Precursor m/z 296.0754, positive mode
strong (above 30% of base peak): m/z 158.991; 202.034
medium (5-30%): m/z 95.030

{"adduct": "[M+H]+", "neutral_mass": "295.0678", "formula": "C14H14FNO3S", "fragments": "202.034 C8H9FNO2S+, 158.991 C6H4FO2S+, 95.030 C6H4F+", "smiles": "O=S(=O)(NCCOc1ccccc1)c1cccc(F)c1", "name": "3-fluoro-N-(2-phenoxyethyl)benzene-1-sulfonamide", "instrument": "Bruker timsTOF Pro 2", "collision_energy": "20 eV", "ccs": "172.4"}
